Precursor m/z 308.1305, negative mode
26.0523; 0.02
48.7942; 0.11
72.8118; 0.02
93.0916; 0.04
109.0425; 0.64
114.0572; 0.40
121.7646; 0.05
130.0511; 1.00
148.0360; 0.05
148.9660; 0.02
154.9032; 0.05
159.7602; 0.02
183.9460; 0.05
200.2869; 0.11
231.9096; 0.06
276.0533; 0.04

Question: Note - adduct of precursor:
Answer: [M-H]-
Question: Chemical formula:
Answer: C16H20FNO4
Question: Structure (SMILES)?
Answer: CC(CCc1cccc(F)c1)C(=O)N1CCOC(C(=O)O)C1
Question: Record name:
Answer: 4-[4-(3-fluorophenyl)-2-methylbutanoyl]morpholine-2-carboxylic acid
Question: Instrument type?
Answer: Bruker timsTOF Pro 2
Question: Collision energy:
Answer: 60 eV
Question: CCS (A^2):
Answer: 171.9
